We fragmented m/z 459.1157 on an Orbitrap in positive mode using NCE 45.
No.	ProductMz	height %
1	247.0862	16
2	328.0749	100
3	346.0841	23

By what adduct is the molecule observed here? [M+H]+. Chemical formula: C21H22N4O4S2. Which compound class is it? Organoheterocyclic compounds > Quinolines and derivatives > Quinoline carboxamides. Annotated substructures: amide, methoxy, aniline nitrogen, sulfonamide, thioether, benzene ring, pyridine. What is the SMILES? c1(OC)cccc2c(Nc3ccc(S(N)(=O)=O)cc3)cc(C(=O)N3CCSCC3)nc12. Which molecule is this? 4-{[8-METHOXY-2-(THIOMORPHOLINE-4-CARBONYL)QUINOLIN-4-YL]AMINO}BENZENE-1-SULFONAMIDE.
